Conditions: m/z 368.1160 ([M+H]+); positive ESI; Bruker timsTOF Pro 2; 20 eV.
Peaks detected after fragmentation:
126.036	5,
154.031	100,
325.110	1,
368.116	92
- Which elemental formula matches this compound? C18H14FN5O3
- Propose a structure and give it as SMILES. COc1cnc(F)c(-c2nc(-c3cccc(-n4c(C)c[nH]c4=O)c3)no2)c1
- Compound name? 1-{3-[5-(2-fluoro-5-methoxypyridin-3-yl)-1,2,4-oxadiazol-3-yl]phenyl}-5-methyl-2,3-dihydro-1H-imidazol-2-one
